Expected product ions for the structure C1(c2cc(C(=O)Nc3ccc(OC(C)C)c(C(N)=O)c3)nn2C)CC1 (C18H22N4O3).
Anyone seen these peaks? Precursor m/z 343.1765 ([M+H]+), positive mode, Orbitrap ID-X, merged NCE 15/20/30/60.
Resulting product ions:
# Ion m/z | I(rel) | assignment
167.0814 | 100 | 
301.1294 | 39 | C15H17N4O3+
149.0710 | 26 | C8H9N2O+
284.1030 | 21 | C15H14N3O3+
326.1495 | 14 | C18H20N3O3+
343.1756 | 7 | C18H23N4O3+
284.1394 | 7 | C16H18N3O2+
80.0492 | 6 | 
53.0384 | 4 | 
136.0392 | 4 | C7H6NO2+
81.0570 | 3 | 
42.0337 | 2 | 
